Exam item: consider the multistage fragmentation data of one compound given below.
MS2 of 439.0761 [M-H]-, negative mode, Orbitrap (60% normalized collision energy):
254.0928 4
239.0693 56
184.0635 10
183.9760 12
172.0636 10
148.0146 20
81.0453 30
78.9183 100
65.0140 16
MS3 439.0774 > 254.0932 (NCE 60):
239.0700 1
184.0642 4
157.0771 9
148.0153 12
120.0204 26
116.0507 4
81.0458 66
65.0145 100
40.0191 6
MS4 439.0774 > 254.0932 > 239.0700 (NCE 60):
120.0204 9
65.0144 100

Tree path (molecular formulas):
C21H20BrN4O2- -(C7H8BrN)-> C14H12N3O2- -(CH3)-> C13H9N3O2-
Which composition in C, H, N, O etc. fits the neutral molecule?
C21H21BrN4O2
Structural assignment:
Cc1cc(Br)ccc1NC(=O)CN(C)C(=O)c1cc(Cc2ccccc2)[nH]n1
